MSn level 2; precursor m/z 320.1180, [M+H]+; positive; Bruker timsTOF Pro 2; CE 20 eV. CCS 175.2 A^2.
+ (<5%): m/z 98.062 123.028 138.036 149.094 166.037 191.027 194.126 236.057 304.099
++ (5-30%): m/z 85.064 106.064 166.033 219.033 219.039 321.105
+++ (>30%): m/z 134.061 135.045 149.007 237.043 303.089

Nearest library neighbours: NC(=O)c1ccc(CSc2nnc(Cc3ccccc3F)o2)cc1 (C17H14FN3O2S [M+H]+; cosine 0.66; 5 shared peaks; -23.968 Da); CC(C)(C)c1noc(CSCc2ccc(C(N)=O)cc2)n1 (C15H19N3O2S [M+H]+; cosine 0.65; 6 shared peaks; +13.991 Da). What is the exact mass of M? 319.1103. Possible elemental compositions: C14H14F5N3 (-0.2 ppm), C14H17N5O2S (+1.3 ppm), C8H20Cl2FN7O (+5.3 ppm), C11H19Cl2N7 (+8.9 ppm); 52 CHNOPSFCl formulas within 10 ppm. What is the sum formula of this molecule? C14H17N5O2S. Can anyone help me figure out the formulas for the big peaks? 303.089 C14H15N4O2S+; 219.033 C9H7N4OS+; 149.007 C8H5OS+; 106.064 C7H8N+; 85.064 C5H9O+. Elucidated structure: NC(=O)c1ccc(CSc2nnnn2C2CCOCC2)cc1.
